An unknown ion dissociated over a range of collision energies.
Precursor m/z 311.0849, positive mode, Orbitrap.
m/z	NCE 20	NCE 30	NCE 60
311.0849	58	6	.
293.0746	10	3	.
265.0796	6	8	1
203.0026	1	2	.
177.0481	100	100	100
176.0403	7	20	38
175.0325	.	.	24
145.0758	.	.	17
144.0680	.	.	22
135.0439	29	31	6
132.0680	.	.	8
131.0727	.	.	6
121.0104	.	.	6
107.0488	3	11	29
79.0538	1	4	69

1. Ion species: [M+H]+
2. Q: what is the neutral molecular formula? C17H14N2O2S
3. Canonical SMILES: Cc1nnc(SC(C(=O)O)c2ccccc2)c2ccccc12
